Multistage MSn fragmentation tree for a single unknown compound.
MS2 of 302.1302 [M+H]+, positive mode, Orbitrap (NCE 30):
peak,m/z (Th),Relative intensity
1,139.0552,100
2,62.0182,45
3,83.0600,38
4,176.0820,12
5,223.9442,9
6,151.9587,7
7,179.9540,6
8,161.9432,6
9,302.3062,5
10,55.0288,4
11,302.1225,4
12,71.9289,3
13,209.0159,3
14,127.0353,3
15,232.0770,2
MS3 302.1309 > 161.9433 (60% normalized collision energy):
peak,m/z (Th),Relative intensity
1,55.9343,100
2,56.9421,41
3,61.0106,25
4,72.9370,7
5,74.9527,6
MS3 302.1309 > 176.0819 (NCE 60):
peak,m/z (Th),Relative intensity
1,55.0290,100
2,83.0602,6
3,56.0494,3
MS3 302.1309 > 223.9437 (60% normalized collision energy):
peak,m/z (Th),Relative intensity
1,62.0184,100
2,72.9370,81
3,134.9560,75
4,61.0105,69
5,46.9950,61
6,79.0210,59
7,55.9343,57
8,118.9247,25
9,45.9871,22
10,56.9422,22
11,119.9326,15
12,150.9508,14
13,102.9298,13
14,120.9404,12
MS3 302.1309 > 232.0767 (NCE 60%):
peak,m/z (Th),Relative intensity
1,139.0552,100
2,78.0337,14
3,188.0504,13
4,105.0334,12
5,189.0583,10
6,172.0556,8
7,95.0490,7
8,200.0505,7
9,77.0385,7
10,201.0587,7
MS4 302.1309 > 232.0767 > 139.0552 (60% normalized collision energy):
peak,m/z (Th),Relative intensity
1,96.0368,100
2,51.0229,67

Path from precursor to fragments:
C16H17FN3O2+ -(C7H7FO)-> C9H10N3O+
Question: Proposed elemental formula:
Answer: C16H16FN3O2
Question: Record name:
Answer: 3-ETHYL-5-{1-[(3-FLUORO-4-METHOXYPHENYL)METHYL]-1H-PYRROL-2-YL}-1,2,4-OXADIAZOLE
Question: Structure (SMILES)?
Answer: CCc1noc(-c2cccn2Cc2ccc(OC)c(F)c2)n1
